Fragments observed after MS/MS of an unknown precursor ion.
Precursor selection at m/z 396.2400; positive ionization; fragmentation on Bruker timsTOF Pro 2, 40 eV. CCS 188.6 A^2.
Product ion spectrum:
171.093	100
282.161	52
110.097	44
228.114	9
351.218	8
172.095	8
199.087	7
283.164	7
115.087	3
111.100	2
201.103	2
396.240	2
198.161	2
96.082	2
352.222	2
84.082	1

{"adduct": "[M+H]+", "precursor_ion": "C22H30N5O2+", "formula": "C22H29N5O2", "rdbe": "11", "groups": "amide; tertiary amine; benzene ring; piperidine; pyrrolidine; pyrazole", "smiles": "Cc1nn(CC(=O)N2CCC(N3CCCC3C(N)=O)CC2)cc1-c1ccccc1"}
